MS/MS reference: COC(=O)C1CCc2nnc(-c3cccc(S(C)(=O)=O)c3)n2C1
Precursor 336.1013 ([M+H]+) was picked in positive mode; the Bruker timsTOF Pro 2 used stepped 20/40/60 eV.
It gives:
- weak: 78.033
- medium: 196.088 [C12H10N3+], 197.095, 198.103 [C12H12N3+], 257.116 [C14H15N3O2+], 276.080 [C13H14N3O2S+], 304.075 [C14H14N3O3S+]
- strong: 336.102 [C15H18N3O4S+]
Collision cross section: 179.6
